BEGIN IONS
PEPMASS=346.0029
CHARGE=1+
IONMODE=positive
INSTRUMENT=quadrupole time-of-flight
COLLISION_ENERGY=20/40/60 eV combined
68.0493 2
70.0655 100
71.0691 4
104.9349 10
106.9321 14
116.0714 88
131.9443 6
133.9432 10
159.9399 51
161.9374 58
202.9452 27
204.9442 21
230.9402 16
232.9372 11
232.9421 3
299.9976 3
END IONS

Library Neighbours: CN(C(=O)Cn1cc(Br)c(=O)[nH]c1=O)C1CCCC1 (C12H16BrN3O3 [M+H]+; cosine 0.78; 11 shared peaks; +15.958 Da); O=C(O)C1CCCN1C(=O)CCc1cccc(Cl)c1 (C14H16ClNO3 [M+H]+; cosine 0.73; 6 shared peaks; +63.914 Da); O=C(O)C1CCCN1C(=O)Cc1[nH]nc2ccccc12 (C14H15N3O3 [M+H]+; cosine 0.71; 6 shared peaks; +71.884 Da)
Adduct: [M+H]+
Formula: C11H12BrN3O5
Rdbe: 7
Smiles: O=C(O)C1CCCN1C(=O)Cn1cc(Br)c(=O)[nH]c1=O
